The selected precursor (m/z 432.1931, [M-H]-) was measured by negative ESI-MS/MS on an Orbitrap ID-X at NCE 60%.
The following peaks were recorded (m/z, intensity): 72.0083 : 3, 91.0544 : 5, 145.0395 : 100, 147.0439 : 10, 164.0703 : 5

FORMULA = C25H27N3O4
RDBE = 14
SMILES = O=C(NC(Cc1ccccc1)C(=O)O)C1CCC(Cn2cnc3ccccc3c2=O)CC1
